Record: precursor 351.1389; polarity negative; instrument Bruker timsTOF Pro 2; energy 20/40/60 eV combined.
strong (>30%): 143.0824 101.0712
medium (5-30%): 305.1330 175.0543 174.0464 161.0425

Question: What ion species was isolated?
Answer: [M+HCOO]-
Question: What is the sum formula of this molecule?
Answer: C16H22N2O2S
Question: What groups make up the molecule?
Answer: amide; thioether; benzene ring
Question: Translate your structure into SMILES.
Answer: CC(=O)NCCNC(=O)CSC1CCCc2ccccc21
